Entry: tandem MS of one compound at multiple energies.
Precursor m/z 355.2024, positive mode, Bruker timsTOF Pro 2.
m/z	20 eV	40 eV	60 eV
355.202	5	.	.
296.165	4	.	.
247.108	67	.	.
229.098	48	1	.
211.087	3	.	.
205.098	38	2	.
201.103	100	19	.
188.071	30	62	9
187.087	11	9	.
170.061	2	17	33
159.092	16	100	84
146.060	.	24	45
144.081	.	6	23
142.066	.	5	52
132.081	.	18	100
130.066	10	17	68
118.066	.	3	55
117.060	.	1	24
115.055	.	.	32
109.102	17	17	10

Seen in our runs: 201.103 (C12H13N2O+) tops the low-energy scan, 132.081 (C9H10N+) tops the high-energy scan.
- Name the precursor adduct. [M+H]+
- Give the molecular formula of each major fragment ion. 247.108 C13H15N2O3+, 229.098 C13H13N2O2+, 205.098 C11H13N2O2+, 201.103 C12H13N2O+, 188.071 C11H10NO2+, 187.087 C11H11N2O+, 170.061 C11H8NO+, 159.092 C10H11N2+
- Which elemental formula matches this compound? C21H26N2O3
- What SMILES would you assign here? CC(=O)NC(Cc1c[nH]c2ccccc12)C(=O)OCC1CC2CCC1C2
- Name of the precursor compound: {bicyclo[2.2.1]heptan-2-yl}methyl 2-acetamido-3-(1H-indol-3-yl)propanoate
